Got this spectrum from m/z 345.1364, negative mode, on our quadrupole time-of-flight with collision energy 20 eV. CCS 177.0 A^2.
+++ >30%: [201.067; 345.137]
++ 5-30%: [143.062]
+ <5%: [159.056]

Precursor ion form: [M-H]-
Mass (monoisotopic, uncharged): 346.1430
Formula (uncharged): C20H18N4O2
Canonical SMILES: Cc1[nH]c(=O)c(C#N)c(C)c1CCC(=O)Nc1cccc2cccnc12
Name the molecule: 3-(5-cyano-2,4-dimethyl-6-oxo-1,6-dihydropyridin-3-yl)-N-(quinolin-8-yl)propanamide
